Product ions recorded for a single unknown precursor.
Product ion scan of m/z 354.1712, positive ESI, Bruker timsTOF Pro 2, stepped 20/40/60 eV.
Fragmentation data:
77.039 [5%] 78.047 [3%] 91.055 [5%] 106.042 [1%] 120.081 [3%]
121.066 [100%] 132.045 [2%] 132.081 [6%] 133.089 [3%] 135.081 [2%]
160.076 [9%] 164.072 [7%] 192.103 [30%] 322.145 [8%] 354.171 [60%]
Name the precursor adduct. [M+H]+
If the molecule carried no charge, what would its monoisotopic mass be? 353.1627
Composition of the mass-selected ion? C21H24NO4+
Product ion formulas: 322.145 C20H20NO3+; 192.103 C11H14NO2+; 164.072 C9H10NO2+; 160.076 C10H10NO+; 132.081 C9H10N+; 121.066 C8H9O+; 91.055 C7H7+; 77.039 C6H5+
Any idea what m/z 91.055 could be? C7H7+
Which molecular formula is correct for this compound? C21H23NO4
Rings/DBs: 11
Which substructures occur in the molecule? ester, amide, methoxy, benzene ring
Compound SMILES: COC(=O)c1cccc2c1CCCN2C(=O)CCc1ccc(OC)cc1
